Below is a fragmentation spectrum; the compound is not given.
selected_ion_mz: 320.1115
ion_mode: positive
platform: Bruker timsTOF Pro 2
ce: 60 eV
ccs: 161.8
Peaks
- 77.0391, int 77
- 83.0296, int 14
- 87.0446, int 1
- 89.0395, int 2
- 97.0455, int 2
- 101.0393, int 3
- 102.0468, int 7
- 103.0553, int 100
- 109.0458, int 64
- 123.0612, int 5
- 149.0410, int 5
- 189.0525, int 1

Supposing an [M+H]+ ion, M works out to 320.1115 - 1.0073 = 319.1042 Da.
55 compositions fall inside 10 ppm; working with C14H16F3NO4 (+3.4 ppm; RDBE 6).
How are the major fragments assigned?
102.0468 C8H6+, loss of C6H11F3NO4
77.0391 C6H5+, loss of C8H12F3NO4; phenyl
Compound: 2-methyl-2-{3-[2-(trifluoromethoxy)phenyl]propanamido}propanoic acid. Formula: C14H16F3NO4. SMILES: CC(C)(NC(=O)CCc1ccccc1OC(F)(F)F)C(=O)O.
